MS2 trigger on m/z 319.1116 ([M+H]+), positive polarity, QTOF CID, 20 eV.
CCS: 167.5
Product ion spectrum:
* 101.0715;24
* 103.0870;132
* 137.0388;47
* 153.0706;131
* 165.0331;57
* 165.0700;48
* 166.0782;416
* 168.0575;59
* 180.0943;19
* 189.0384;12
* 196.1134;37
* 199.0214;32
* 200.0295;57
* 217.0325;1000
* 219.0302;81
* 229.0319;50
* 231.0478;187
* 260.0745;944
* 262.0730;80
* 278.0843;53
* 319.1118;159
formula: C16H18N2O3S
fragments: 260.0745 C14H14NO2S+; 231.0478 C13H11O2S+; 229.0319 C13H9O2S+; 217.0325 C12H9O2S+; 200.0295 C12H8OS+; 165.0331 C4H9N2O3S+; 153.0706 C12H9+; 103.0870 C4H11N2O+
groups: amide; sulfonamide; benzene ring
smiles: CNC(=O)CN(C)S(=O)(=O)c1ccccc1-c1ccccc1
